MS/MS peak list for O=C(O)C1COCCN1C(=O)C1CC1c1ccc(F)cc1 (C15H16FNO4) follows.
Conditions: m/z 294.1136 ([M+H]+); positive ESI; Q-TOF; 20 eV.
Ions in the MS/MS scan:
|| m/z || I (%) ||
|| 86.0605 || 7 ||
|| 132.0664 || 15 ||
|| 135.0614 || 14 ||
|| 145.0451 || 6 ||
|| 163.0559 || 100 ||
|| 248.1081 || 3 ||
Collision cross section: 165.8
